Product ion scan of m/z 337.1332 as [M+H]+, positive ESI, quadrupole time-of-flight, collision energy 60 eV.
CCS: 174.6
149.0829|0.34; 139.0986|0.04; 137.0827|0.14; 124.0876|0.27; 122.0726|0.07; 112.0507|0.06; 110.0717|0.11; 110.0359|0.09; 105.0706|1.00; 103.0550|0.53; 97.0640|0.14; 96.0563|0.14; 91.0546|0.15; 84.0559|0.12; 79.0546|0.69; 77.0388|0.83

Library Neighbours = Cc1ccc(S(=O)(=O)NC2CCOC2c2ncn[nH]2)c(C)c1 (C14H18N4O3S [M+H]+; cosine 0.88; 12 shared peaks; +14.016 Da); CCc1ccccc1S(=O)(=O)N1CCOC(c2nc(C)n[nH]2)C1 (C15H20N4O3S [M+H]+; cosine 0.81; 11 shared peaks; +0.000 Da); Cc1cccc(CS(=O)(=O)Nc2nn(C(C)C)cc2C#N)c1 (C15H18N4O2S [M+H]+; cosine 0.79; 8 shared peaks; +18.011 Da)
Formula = C15H20N4O3S
Precursor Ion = C15H21N4O3S+
Fragments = 149.0829 C7H9N4+, 124.0876 C6H10N3+, 105.0706 C8H9+, 103.0550 C8H7+, 77.0388 C6H5+
Smiles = Cc1ccc(C)c(S(=O)(=O)NC2CCOC2c2nc(C)n[nH]2)c1
